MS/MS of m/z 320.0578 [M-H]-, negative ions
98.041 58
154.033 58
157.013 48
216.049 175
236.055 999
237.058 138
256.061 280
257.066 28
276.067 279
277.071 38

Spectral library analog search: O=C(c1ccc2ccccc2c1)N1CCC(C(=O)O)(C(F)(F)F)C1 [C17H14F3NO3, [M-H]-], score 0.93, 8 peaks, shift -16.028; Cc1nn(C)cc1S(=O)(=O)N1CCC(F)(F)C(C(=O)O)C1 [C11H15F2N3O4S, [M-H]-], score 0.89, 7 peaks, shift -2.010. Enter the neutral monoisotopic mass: 321.0646. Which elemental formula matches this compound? C13H14F3NO3S. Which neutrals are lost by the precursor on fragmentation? CO2 (carbon dioxide) to 276.067. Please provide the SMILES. Cc1scc(C(=O)N2CCC(C(=O)O)(C(F)(F)F)C2)c1C. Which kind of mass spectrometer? Bruker timsTOF Pro 2. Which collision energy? 20 eV. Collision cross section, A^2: 185.6.
